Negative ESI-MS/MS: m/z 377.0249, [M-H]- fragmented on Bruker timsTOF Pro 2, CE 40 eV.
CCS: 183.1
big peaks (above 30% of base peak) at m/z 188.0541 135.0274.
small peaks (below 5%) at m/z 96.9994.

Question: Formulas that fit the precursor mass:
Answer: C14H13F3N2O3S2 (+0.5 ppm), C15H9F2N4O4P (-2.0 ppm), C12H10F4N6S2 (-6.0 ppm), C14H14ClF2N2O4P (-6.9 ppm), C11H9F3N6O4S (-9.6 ppm); 204 CHNOPSFCl formulas within 10 ppm
Question: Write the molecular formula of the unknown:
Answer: C14H13F3N2O3S2
Question: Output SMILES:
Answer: O=C(CS(=O)(=O)Cc1csc(-c2ccccc2)n1)NCC(F)(F)F
